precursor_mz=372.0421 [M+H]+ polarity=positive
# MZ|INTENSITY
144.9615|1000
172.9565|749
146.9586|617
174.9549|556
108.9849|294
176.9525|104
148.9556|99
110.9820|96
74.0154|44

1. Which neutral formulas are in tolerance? C17H11Cl2N5O (+2.0 ppm), C15H15ClNO6P (+6.1 ppm), C18H6ClN7O (+7.0 ppm); 161 CHNOPSFCl formulas within 10 ppm
2. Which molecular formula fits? C17H11Cl2N5O
3. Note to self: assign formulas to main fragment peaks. 172.9565 C7H3Cl2O+; 144.9615 C6H3Cl2+; 108.9849 C6H2Cl+
4. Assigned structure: Cc1nc(NC(=O)c2ccc(Cl)cc2Cl)n(-c2ccc(C#N)cc2)n1
5. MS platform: Bruker timsTOF Pro 2
6. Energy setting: 60 eV
7. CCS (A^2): 185.7
